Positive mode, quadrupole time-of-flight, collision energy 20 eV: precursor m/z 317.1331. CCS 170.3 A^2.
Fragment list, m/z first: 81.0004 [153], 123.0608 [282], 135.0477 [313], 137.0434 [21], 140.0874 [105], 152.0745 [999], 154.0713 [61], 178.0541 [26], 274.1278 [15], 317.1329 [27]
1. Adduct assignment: [M+H]+
2. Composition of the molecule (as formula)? C14H21FN2O3S
3. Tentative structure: Cc1ccc(CNC(=O)NC(C)CCS(C)(=O)=O)cc1F
